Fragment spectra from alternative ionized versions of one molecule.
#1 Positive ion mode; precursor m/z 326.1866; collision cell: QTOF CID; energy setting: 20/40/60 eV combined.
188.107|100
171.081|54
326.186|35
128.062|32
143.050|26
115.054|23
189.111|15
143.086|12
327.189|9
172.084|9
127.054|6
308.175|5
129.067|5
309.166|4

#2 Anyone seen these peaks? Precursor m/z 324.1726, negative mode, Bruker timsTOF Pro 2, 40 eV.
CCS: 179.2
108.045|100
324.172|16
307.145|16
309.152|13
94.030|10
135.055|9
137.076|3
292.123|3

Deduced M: 325.1793 from 326.1866 as [M+H]+, 325.1799 from 324.1726 as [M-H]-.
What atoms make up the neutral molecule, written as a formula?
C19H23N3O2
Annotate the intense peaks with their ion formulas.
from the [M-H]- precursor, 307.145 C19H19N2O2-, 135.055 C7H7N2O-, 108.045 C6H6NO-, 94.030 C5H4NO-
Give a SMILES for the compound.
c1ccc(CN(C)C(=O)c2ccc3c(c2)C(CN)CCC3)[nH]c1=O
